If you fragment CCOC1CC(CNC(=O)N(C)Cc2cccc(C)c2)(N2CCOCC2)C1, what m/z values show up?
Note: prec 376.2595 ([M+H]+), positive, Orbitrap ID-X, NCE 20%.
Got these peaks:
- 82.0648  0.05 C5H8N+
- 105.0697  0.08 C8H9+
- 136.1119  0.07 C9H14N+
- 241.1546  1.00 C12H21N2O3+
- 376.2590  0.80 C21H34N3O3+
